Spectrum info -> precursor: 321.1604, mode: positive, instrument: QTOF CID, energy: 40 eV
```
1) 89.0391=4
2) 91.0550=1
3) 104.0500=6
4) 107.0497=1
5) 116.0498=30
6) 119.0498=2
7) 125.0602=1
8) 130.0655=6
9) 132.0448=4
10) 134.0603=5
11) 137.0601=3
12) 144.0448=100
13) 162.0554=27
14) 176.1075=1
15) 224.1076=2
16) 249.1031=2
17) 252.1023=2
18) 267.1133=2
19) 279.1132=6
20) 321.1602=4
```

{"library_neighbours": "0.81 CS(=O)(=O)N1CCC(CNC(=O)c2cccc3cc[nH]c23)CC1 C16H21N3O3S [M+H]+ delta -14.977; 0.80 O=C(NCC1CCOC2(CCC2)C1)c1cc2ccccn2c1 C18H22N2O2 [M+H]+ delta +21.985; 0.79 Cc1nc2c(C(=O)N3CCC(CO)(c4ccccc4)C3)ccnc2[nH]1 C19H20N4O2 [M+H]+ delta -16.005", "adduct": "[M+H]+", "formula": "C20H20N2O2", "fragments": "162.0554 C9H8NO2+, 144.0448 C9H6NO+, 130.0655 C9H8N+, 116.0498 C8H6N+, 104.0500 C7H6N+", "groups": "amide, methoxy, nitrile, benzene ring", "smiles": "COc1cccc2c1CCCCN2C(=O)c1cccc(CC#N)c1", "name": "2-[3-(6-methoxy-2,3,4,5-tetrahydro-1H-1-benzazepine-1-carbonyl)phenyl]acetonitrile"}
